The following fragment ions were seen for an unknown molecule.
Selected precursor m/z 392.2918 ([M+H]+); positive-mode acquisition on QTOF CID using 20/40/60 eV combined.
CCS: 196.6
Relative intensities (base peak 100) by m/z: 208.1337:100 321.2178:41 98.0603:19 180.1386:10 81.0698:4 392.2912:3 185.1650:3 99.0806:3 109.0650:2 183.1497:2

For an [M+H]+ ion, the uncharged species has mass 392.2918 - 1.0073 = 391.2845 Da.
18 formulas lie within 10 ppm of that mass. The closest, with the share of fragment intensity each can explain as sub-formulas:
C15H37N9OS +0.9 ppm, 100%
C22H37N3O3 +2.6 ppm, 100%
C17H38ClN7O +4.8 ppm, 93%
C18H33N9O +9.5 ppm, 24%
Tied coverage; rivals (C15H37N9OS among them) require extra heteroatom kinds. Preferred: C22H37N3O3, +2.6 ppm, RDBE 6.
Fragment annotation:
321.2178 C18H29N2O3+, loss of pyrrolidine (C4H9N)
208.1337 C12H18NO2+, loss of C10H20N2O
185.1650 C10H21N2O+, loss of C12H17NO2
180.1386 C11H18NO+, loss of C11H20N2O2
98.0603 C5H8NO+, loss of C17H30N2O2
81.0698 C6H9+, loss of C16H29N3O3
Q: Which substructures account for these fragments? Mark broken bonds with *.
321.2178 *C(=O)C1CCCCC1C(=O)N1CCN(CC2CCOCC2)CC1
208.1337 *C(=O)C1CCCCC1C(=O)N1CCCC1
185.1650 *N1CCN(CC2CCOCC2)CC1
180.1386 *C1CCCCC1C(=O)N1CCCC1
Best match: O=C(C1CCCCC1C(=O)N1CCN(CC2CCOCC2)CC1)N1CCCC1 [C22H37N3O3]
